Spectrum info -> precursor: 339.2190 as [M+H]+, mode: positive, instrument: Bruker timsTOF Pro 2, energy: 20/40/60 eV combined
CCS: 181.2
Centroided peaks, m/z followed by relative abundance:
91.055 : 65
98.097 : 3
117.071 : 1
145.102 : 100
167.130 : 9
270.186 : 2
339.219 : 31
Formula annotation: C20H26N4O
Elucidated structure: O=C(N1CCCC(Cn2cncn2)C1)C1(c2ccccc2)CCCC1
Compound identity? 1-(1-phenylcyclopentanecarbonyl)-3-[(1H-1,2,4-triazol-1-yl)methyl]piperidine
